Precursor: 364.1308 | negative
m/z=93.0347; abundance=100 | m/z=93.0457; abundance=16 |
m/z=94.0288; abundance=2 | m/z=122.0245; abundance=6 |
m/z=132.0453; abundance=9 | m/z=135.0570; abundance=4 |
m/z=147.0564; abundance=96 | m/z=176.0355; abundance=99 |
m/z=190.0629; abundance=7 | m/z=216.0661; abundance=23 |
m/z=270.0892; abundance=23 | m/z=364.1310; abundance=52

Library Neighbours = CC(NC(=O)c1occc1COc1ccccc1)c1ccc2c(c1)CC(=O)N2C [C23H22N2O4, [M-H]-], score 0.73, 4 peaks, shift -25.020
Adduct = [M-H]-
Formula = C20H19N3O4
Fragments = 270.0892 C14H12N3O3-, 216.0661 C12H10NO3-, 176.0355 C9H6NO3-, 147.0564 C8H7N2O-, 93.0347 C6H5O-
Rdbe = 13
Smiles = O=C(CCNC(=O)c1occc1COc1ccccc1)Nc1ccccn1
Instrument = Bruker timsTOF Pro 2
Collision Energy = 20 eV
Ccs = 188.0
